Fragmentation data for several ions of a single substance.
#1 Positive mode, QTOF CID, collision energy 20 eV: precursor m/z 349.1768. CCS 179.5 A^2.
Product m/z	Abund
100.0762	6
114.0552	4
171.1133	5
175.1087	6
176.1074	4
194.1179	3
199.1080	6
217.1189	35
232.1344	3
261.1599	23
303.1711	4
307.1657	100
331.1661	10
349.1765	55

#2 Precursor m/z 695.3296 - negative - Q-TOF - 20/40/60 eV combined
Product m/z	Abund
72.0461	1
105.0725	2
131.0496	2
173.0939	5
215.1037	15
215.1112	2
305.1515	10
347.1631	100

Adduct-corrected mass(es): 348.1695 from 349.1768 as [M+H]+, 348.1684 from 695.3296 as [2M-H]-.
FORMULA	C18H24N2O5
FRAGMENTS	from the [2M-H]- precursor, 347.1631 C18H23N2O5-, 305.1515 C16H21N2O4-, 215.1037 C9H15N2O4-, 173.0939 C7H13N2O3-
SMILES	C(C(=O)O)N(CC1CN(C(=O)Cc2ccccc2C)CCO1)C(C)=O
NAME	2-[N-({4-[2-(2-methylphenyl)acetyl]morpholin-2-yl}methyl)acetamido]acetic acid
